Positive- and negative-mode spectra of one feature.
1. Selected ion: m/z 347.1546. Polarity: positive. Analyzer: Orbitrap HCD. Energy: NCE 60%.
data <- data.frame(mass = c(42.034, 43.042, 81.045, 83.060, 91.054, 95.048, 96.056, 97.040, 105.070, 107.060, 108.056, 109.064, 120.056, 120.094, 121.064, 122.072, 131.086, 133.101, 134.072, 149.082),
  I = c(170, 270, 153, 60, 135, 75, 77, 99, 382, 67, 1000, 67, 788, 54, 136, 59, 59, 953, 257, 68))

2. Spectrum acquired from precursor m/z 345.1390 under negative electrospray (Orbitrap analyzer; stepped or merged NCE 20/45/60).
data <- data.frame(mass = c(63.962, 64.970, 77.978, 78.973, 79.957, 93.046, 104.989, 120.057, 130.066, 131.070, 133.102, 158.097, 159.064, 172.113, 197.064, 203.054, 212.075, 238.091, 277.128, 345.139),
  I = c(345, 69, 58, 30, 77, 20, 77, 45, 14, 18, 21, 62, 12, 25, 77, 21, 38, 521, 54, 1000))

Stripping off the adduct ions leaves 346.1473 from 347.1546 as [M+H]+; 346.1463 from 345.1390 as [M-H]-.
Q: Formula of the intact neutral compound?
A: C17H22N4O2S
Q: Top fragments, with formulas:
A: from the [M-H]- precursor, 238.091 C12H16NO2S-; 197.064 C10H13O2S-; 104.989 C2H3NO2S-; 64.970 HO2S-; 63.962 O2S-
Q: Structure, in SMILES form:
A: Cc1cc(C)c(C)c(S(=O)(=O)NC2CN(c3cnccn3)C2)c1C
